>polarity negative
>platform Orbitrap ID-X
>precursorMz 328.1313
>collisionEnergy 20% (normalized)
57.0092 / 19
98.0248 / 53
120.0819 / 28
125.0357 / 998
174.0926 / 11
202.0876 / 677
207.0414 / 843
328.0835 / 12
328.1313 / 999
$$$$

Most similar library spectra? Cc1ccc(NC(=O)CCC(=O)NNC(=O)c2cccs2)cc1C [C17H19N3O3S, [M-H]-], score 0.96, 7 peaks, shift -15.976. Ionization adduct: [M-H]-. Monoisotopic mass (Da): 329.1376. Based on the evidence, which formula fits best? C17H19N3O4. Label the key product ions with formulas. 207.0414 C9H7N2O4-; 202.0876 C12H12NO2-; 125.0357 C5H5N2O2-; 98.0248 C4H4NO2-. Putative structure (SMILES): Cc1ccc(NC(=O)CCC(=O)NNC(=O)c2ccco2)c(C)c1.
